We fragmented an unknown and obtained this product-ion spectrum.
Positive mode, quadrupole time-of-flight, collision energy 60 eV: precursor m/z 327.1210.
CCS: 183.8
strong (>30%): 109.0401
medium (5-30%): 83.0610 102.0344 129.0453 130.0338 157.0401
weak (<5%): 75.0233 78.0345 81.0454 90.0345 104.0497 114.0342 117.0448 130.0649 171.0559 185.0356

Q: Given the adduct [M+H]+, what is the neutral mass? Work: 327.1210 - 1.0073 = 326.1137 Da.
Searched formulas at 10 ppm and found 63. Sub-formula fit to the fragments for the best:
C12H15FN6O4 -0.5 ppm, 90%
C13H19N4O4P -2.0 ppm, 89%
C15H14N6O3 +3.0 ppm, 90%
C10H15ClN10O +5.6 ppm, 90%
Tie-break: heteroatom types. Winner C15H14N6O3 (+3.0 ppm, RDBE 12); runner-up C12H15FN6O4 needs more element kinds.
Key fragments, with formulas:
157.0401 C9H5N2O+, loss of C6H10N4O2
129.0453 C8H5N2+, loss of C7H10N4O3
109.0401 C5H5N2O+, loss of C10H10N4O2
102.0344 C7H4N+, loss of C8H11N5O3
83.0610 C4H7N2+, loss of C11H8N4O3
For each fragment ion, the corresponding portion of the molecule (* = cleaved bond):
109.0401 *C(=O)c1ccnn1C
83.0610 *c1ccnn1C
The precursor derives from methyl 1-[3-(1-methyl-1H-pyrazole-5-amido)phenyl]-1H-1,2,3-triazole-4-carboxylate (C15H14N6O3), SMILES COC(=O)c1cn(-c2cccc(NC(=O)c3ccnn3C)c2)nn1.
